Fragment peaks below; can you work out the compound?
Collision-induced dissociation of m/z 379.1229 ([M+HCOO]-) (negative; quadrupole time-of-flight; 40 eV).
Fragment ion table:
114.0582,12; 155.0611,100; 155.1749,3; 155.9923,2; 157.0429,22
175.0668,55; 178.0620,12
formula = C16H16F2N4O2
smiles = C(=O)(c1cnn(-c2ccccc2F)c1C)N1CC(F)CC1C(N)=O
